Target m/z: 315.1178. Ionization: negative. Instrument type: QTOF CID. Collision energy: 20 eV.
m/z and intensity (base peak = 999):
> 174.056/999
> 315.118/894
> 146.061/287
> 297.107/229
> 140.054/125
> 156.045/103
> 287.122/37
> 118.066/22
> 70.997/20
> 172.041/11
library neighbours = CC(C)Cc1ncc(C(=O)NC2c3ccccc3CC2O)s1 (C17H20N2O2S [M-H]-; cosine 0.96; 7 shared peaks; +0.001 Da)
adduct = [M-H]-
candidate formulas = C12H23F2O5P (-0.1 ppm), C17H20N2O2S (+1.7 ppm), C14H18F6O (-3.5 ppm); 52 CHNOPSFCl formulas within 10 ppm
formula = C17H20N2O2S
fragments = 297.107 C17H17N2OS-, 174.056 C10H8NO2-, 146.061 C9H8NO-
neutral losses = H2O (water) to 297.107
smiles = CCCc1nc(C)c(C(=O)NC2c3ccccc3CC2O)s1
